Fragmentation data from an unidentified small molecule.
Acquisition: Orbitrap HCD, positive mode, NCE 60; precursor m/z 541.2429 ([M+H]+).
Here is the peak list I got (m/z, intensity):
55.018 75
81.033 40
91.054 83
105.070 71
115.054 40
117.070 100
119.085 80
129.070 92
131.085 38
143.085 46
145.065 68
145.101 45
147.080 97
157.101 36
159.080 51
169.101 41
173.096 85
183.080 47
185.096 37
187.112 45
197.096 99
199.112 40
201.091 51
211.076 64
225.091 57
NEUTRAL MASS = 540.2359
FORMULA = C30H36O9
RDBE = 13
CLASS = Lipids and lipid-like molecules > Prenol lipids > Triterpenoids
SMILES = COC(=O)CC1C2(C)C3=C(C)C(c4ccoc4)CC3OC2C(OC(C)=O)C2C(C)(C(=O)OC)C=CC(=O)C21C
NAME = Nimbin
MAIN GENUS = Azadirachta
